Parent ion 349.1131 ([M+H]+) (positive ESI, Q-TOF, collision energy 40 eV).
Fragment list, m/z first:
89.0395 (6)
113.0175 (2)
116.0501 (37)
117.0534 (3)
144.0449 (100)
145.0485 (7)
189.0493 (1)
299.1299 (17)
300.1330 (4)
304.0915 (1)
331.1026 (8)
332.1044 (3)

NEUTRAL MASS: 348.1045
PRECURSOR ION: C19H17N4OS+
FORMULA: C19H16N4OS
SMILES: Cn1ccnc1Sc1ccccc1NC(=O)c1cccc(CC#N)c1
NAME: 3-(cyanomethyl)-N-{2-[(1-methyl-1H-imidazol-2-yl)sulfanyl]phenyl}benzamide
